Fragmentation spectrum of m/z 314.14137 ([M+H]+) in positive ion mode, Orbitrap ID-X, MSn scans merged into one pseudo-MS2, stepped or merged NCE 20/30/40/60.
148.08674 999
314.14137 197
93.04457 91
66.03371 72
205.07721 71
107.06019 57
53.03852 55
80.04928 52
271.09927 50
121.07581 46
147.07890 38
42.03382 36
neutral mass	313.1339
candidate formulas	C10H24ClN5O2S (+0.5 ppm), C16H16FN5O (+0.7 ppm), C9H24N5O3PS (+1.1 ppm), C12H21F2NO6 (+1.3 ppm); 16 CHNOPSFCl formulas within 5 ppm
formula	C16H16FN5O
rdbe	11
smiles	Cc1ccc(N2CC(N(C)c3nc4ccc(F)cc4o3)C2)nn1
